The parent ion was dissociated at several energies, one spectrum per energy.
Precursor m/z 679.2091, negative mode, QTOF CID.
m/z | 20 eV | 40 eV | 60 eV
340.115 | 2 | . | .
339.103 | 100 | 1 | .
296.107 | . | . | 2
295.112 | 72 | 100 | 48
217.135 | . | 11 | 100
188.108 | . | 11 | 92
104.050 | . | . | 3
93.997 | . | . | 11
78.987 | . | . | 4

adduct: [2M-H]-
fragments: 295.112 C14H19N2O3S-; 217.135 C13H17N2O-; 188.108 C12H14NO-; 93.997 CH4NO2S-
formula: C15H20N2O5S
smiles: CS(=O)(=O)N1CCCC(C(=O)NC(C(=O)O)c2ccccc2)C1
name: (2S)-2-[(1-methanesulfonylpiperidin-3-yl)formamido]-2-phenylacetic acid
